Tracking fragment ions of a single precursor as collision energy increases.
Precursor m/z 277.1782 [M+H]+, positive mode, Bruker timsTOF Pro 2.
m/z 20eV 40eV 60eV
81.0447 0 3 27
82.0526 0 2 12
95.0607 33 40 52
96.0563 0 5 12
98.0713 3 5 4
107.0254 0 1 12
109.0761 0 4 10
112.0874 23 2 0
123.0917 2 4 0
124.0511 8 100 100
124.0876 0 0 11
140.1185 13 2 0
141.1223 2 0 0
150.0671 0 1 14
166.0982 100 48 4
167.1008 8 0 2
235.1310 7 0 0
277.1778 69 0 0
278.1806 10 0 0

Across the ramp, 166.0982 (C8H12N3O+) is the base peak at the low end and 124.0511 (C5H6N3O+) at the high end.
1. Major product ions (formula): 166.0982 C8H12N3O+, 150.0671 C7H8N3O+, 140.1185 C7H14N3+, 124.0876 C6H10N3+, 124.0511 C5H6N3O+, 112.0874 C5H10N3+, 109.0761 C6H9N2+, 107.0254 C5H3N2O+
2. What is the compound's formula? C13H20N6O
3. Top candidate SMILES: CC(C)c1nn(C)cc1NC(=O)NCCc1cn[nH]c1
